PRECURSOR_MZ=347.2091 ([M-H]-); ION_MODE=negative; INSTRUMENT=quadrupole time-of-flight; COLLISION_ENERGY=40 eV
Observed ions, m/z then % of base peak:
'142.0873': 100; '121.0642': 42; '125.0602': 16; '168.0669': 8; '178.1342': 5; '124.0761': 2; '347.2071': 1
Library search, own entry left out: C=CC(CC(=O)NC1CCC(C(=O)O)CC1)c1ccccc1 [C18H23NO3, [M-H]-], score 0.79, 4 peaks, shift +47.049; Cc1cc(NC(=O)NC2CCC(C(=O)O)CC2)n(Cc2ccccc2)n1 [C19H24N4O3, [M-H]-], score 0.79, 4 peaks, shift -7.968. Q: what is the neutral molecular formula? C18H28N4O3. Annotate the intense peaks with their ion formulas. 178.1342 C10H16N3-; 168.0669 C8H10NO3-; 142.0873 C7H12NO2-; 125.0602 C7H9O2-. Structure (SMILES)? CCC(C)n1ncc(NC(=O)NC2CCC(C(=O)O)CC2)c1C1CC1.
